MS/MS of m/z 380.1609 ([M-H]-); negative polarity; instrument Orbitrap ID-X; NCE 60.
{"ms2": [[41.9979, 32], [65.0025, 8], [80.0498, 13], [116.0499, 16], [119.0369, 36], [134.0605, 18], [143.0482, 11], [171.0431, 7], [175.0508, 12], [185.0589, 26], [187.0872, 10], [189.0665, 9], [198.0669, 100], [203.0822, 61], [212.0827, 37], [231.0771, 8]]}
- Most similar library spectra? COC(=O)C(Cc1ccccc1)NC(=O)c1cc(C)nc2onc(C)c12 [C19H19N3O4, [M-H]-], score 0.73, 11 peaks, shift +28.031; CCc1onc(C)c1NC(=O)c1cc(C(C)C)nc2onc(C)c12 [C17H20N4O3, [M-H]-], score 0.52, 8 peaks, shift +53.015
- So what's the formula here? C21H23N3O4
- Main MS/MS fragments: 212.0827 C12H10N3O-, 203.0822 C11H11N2O2-, 198.0669 C11H8N3O-, 185.0589 C10H7N3O-, 41.9979 CNO-
- Structure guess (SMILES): COC(=O)C(Cc1ccccc1)NC(=O)c1cc(C(C)C)nc2onc(C)c12
- What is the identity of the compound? EiM08-20111
